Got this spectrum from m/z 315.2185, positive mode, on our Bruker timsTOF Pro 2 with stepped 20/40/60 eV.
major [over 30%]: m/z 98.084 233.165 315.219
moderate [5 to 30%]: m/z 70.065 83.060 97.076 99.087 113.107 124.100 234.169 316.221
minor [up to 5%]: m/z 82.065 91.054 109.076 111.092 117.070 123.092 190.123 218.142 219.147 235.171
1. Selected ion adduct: [M+H]+
2. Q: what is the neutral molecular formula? C18H26N4O
3. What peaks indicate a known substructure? 91.054 = benzyl/tropylium
4. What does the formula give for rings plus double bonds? 8
5. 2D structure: CN1CCN(CC(O)Cc2ccccc2)CC1c1nccn1C
